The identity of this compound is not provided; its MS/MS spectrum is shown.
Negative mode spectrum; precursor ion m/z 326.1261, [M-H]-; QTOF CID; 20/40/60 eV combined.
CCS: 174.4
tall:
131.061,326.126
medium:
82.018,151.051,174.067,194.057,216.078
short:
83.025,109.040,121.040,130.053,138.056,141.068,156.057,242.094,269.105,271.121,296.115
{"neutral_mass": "327.1331", "formula": "C16H17N5O3", "rdbe": "11", "smiles": "Cc1ccn2ncc(C(=O)NC3COCC3Oc3cn[nH]c3)c2c1"}
